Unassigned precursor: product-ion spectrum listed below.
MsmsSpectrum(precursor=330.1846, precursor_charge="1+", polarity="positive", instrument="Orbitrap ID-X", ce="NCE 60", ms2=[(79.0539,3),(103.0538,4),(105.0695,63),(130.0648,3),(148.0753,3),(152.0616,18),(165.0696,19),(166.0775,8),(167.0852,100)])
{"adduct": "[M+H]+", "formula": "C23H23NO", "name": "3,3-diphenyl-N-(2-phenylethyl)propanamide", "smiles": "O=C(CC(c1ccccc1)c1ccccc1)NCCc1ccccc1"}
